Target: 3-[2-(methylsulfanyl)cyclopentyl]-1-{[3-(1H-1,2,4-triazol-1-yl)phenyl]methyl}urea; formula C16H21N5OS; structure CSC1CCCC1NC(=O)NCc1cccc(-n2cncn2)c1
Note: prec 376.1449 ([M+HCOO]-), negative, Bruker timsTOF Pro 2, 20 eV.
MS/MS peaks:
Mass:
171.067 172.052 173.082 199.061 216.087 282.136 330.140 332.145
height:
4 3 2 12 6 46 100 3
ion:
[C9H7N4-] - [C9H9N4-] [C10H7N4O-] - [C15H16N5O-] [C16H20N5OS-] -
CCS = 188.7
